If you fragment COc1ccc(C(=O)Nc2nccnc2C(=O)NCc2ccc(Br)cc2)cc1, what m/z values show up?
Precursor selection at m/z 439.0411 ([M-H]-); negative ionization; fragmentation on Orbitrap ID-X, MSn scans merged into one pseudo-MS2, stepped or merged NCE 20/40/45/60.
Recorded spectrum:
{41.9984, 0.04} (CNO-);{78.9182, 0.03};{92.0268, 0.08} (C6H4O-);{107.0503, 0.03} (C7H7O-);{118.0300, 0.12} (C7H4NO-);{151.0398, 0.09};{157.0408, 0.02};{171.0201, 0.02}
{183.0438, 0.05} (C10H5N3O-);{184.0516, 0.12} (C10H6N3O-);{185.0357, 0.05};{185.0594, 0.04} (C10H7N3O-);{212.0464, 1.00} (C11H6N3O2-);{213.0542, 0.19} (C11H7N3O2-);{439.0405, 0.05} (C20H16BrN4O3-)
